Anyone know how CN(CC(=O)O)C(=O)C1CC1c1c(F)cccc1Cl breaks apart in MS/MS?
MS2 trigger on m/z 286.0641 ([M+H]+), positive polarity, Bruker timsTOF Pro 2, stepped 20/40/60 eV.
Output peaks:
# mz;Height;Annotation
107.0296;39;C7H4F+
133.0456;627;C9H6F+
134.0533;640;C9H7F+
143.0068;403;C7H5ClF+
149.0162;40;
162.0485;181;
169.0221;160;C9H7ClF+
197.0171;1000;C10H7ClFO+
Ion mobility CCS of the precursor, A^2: 157.8
